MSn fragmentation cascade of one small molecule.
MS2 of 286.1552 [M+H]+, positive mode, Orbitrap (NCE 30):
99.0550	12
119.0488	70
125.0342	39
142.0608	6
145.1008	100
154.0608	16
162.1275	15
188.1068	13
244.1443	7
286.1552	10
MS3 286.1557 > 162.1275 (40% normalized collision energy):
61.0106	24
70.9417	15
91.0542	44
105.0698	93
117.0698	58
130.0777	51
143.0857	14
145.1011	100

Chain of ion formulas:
C16H20N3O2+ -(C5H4N2O2)-> C11H16N+
Molecular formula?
C16H19N3O2
Annotated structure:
Cc1cc(NC(=O)N2CCC(c3ccccc3C)C2)no1
